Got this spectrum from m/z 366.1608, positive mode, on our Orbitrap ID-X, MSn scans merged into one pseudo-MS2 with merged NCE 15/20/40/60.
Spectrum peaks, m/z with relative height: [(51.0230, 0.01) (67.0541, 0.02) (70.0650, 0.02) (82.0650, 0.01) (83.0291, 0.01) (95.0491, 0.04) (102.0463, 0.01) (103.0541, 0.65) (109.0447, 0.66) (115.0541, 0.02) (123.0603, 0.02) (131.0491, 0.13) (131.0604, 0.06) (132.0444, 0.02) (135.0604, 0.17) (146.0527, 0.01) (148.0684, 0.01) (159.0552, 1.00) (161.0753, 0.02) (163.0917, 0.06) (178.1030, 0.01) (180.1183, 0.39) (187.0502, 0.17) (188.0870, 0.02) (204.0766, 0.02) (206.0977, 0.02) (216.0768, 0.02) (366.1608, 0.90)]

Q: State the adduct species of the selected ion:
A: [M+H]+
Q: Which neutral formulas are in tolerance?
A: C21H20FN3O2 (-1.2 ppm), C14H17F2N9O (+3.0 ppm), C15H26Cl2FN5 (-3.9 ppm); 33 CHNOPSFCl formulas within 5 ppm
Q: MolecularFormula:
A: C21H20FN3O2
Q: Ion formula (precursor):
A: C21H21FN3O2+
Q: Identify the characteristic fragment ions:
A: 109.0447 = fluorobenzyl, 70.0650 = pyrrolinium (proline/pyrrolidine immonium)
Q: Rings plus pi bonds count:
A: 13
Q: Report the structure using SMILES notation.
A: O=C(Cc1n[nH]c(=O)c2ccccc12)N1CCCC1Cc1ccc(F)cc1
